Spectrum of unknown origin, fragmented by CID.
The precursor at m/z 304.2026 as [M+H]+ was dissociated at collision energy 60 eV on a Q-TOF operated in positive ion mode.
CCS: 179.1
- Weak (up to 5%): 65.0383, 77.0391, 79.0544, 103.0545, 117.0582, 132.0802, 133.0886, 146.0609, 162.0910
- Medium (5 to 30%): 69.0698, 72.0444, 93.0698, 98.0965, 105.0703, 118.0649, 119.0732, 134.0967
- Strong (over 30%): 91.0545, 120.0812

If [M+H]+ is correct, the neutral compound is 304.2026 - 1.0073 = 303.1953 Da.
Within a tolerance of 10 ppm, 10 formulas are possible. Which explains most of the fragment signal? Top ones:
C10H25N9S -0.1 ppm, 90%
C17H25N3O2 +2.1 ppm, 100%
C12H26ClN7 +5.0 ppm, 16%
C10H22FN9O +7.2 ppm, 93%
C12H23F2N7 -9.8 ppm, 93%
Discriminating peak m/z 146.0609: C17H25N3O2 explains as C9H8NO+; C12H23F2N7 has no candidate.
In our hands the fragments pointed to C17H25N3O2: +2.1 ppm, RDBE 7.
Assign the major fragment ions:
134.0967 C9H12N+, loss of C8H14N2O2
120.0812 C8H10N+, loss of C9H16N2O2
119.0732 C8H9N+, loss of C9H17N2O2
91.0545 C7H7+, loss of C10H19N3O2
72.0444 C3H6NO+, loss of C14H20N2O
Structure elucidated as Cc1cccc(N(CCC(N)=O)CC(=O)NCC2CCC2)c1; its formula is C17H25N3O2.
